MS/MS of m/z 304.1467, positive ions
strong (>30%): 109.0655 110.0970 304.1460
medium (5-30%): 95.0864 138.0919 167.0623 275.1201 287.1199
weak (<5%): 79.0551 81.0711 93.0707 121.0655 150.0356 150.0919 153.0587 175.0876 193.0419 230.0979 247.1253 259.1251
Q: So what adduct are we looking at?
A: [M+H]+
Q: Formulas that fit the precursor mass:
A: C14H23FNO3P (-1.8 ppm), C16H18FN3O2 (+3.7 ppm), C19H17N3O (+7.5 ppm), C13H19F6N (-9.1 ppm); 29 CHNOPSFCl formulas within 10 ppm
Q: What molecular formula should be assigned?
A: C16H18FN3O2
Q: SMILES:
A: O=C(NCc1noc2ccc(F)cc12)C1NCC12CCCC2
Q: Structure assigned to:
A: N-[(5-fluoro-1,2-benzoxazol-3-yl)methyl]-2-azaspiro[3.4]octane-1-carboxamide
Q: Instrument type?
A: Bruker timsTOF Pro 2
Q: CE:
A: 20 eV
